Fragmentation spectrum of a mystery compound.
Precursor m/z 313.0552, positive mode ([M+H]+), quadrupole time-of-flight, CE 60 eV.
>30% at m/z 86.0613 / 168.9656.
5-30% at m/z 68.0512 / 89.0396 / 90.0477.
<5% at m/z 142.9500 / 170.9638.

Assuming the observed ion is [M+H]+, M is 313.0552 - 1.0073 = 312.0479 Da.
The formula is C13H17BrN2O2 (+1.9 ppm, RDBE 6).
Main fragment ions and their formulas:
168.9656 C7H6Br+, loss of C6H12N2O2
90.0477 C7H6+, loss of C6H12BrN2O2
89.0396 C7H5+, loss of C6H13BrN2O2
86.0613 C4H8NO+, loss of C9H10BrNO
68.0512 C4H6N+, loss of C9H12BrNO2
It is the C13H17BrN2O2 compound drawn as CN(Cc1ccc(Br)cc1)C(=O)C1CC(O)CN1.
